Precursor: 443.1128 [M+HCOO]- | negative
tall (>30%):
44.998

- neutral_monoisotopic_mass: 398.1146
- Which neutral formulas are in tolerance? C20H19ClN4O3 (+0.1 ppm), C16H24ClFO8 (+0.6 ppm), C15H24FO9P (+1.0 ppm), C12H19N10O2PS (-1.2 ppm), C15H28Cl2N4S2 (+3.4 ppm); 95 CHNOPSFCl formulas within 5 ppm
- Which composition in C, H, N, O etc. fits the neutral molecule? C20H19ClN4O3
- Can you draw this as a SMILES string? O=C(COc1ccc(Cl)cc1)N1CC(n2cc(COc3ccccc3)nn2)C1
- MS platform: Orbitrap ID-X
- Energy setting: NCE 20
